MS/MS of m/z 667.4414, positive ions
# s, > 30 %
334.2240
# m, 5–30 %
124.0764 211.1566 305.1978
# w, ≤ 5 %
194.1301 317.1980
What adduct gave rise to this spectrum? [2M+H]+. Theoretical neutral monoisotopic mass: 333.2165. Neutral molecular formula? C17H27N5O2. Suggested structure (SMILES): [nH]1nc(CC2CCCCC2NC(=O)C=C2CCNCC2)n(C)c1=O. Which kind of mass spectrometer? Bruker timsTOF Pro 2. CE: stepped 20/40/60 eV. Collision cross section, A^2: 259.6.
